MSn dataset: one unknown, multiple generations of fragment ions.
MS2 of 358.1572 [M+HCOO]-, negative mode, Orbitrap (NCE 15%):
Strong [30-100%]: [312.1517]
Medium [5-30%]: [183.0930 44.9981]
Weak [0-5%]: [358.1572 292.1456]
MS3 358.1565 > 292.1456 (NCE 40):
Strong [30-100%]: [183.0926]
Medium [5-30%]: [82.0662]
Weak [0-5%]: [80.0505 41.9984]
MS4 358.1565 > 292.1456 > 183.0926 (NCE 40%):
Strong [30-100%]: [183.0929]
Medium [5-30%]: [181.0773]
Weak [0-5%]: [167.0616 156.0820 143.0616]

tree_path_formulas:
C19H21FN3O3- -(CH3FO2)-> C18H18N3O- -(C6H7NO)-> C12H11N2-
1. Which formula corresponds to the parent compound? C18H20FN3O
2. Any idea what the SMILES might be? Cc1cc(NC(=O)NC2CC(C)(F)C2)ccc1-c1ccncc1
